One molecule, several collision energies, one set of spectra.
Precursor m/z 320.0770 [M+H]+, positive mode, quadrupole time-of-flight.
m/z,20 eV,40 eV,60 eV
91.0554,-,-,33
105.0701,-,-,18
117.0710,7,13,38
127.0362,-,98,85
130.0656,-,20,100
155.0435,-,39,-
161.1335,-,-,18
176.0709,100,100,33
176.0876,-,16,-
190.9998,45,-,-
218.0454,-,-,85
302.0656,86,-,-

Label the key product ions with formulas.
302.0656 C13H14F2NO3S+; 127.0362 C7H5F2+
Predicted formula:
C13H15F2NO4S
Connectivity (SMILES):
Cc1ccc(S(=O)(=O)NC2CCC(C(=O)O)C2)c(F)c1F
Assigned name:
rac-(1R,3S)-3-(2,3-difluoro-4-methylbenzenesulfonamido)cyclopentane-1-carboxylic acid
